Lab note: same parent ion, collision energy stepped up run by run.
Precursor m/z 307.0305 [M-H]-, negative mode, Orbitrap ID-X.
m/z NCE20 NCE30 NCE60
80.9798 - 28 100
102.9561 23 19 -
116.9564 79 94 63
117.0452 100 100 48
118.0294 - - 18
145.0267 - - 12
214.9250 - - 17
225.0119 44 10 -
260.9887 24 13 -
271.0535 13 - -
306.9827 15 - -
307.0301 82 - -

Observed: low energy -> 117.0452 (C7H5N2-) base peak; high energy -> 80.9798 (C4HS-) base peak.
Question: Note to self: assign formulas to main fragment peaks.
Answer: 271.0535 C14H11N2O2S-; 260.9887 C12H6ClN2OS-; 118.0294 C7H4NO-; 117.0452 C7H5N2-; 116.9564 C4H2ClS-; 80.9798 C4HS-
Question: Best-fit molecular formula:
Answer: C14H13ClN2O2S
Question: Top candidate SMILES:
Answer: CCOc1ccccc1C=NNC(=O)c1ccc(Cl)s1
